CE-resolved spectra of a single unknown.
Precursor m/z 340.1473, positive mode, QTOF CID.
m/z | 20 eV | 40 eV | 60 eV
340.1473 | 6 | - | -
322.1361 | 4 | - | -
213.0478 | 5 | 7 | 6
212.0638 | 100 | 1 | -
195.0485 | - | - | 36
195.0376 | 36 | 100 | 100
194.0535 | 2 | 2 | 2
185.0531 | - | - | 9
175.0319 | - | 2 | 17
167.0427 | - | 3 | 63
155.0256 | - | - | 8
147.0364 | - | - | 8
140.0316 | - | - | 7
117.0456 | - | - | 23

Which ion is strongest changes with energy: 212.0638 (C9H8F2N3O+) at the low end, 195.0376 (C9H5F2N2O+) at the high end.
Which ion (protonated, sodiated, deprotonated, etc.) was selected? [M+H]+. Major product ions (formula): 212.0638 C9H8F2N3O+, 195.0376 C9H5F2N2O+, 167.0427 C8H5F2N2+. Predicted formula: C16H19F2N3O3. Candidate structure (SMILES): O=C(NC1(CCO)CCOCC1)c1cccc2[nH]c(C(F)F)nc12.
